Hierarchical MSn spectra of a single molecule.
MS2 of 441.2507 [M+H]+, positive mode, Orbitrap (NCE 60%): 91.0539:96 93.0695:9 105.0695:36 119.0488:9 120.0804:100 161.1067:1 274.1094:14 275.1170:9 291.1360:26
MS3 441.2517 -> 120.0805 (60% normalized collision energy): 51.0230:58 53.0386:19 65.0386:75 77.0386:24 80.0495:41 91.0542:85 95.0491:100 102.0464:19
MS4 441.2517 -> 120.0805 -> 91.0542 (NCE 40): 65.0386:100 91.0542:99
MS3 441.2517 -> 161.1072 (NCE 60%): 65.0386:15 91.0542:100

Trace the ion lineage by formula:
C25H29N8+ -(C17H19N7)-> C8H10N+ -(CH3N)-> C7H7+
C25H29N8+ -(C15H16N6)-> C10H13N2+
- State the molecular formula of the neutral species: C25H28N8
- SMILES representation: NCc1cccc(CNc2ncnc3c(N4CCN(Cc5ccccc5)CC4)ncnc23)c1
